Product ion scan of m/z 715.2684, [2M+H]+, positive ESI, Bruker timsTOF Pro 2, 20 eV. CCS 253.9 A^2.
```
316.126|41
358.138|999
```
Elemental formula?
C16H18F3N3O3
Molecular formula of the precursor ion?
C32H37F6N6O6+
SMILES:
CC(=O)N1CC(NC(=O)c2cccc(C(N)=O)c2)CCC1C(F)(F)F
